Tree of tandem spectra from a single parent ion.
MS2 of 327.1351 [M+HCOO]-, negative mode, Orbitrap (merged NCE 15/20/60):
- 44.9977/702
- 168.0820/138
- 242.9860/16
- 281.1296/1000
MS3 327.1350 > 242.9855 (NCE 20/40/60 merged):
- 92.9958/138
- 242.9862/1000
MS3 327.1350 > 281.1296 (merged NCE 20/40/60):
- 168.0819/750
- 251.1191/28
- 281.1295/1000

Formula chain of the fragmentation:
C18H19N2O4- -(CH2O2)-> C17H17N2O2-
Question: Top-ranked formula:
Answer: C17H18N2O2
Question: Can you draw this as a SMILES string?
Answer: Cc1cccc(-c2cncc(C(=O)NC3CCOC3)c2)c1
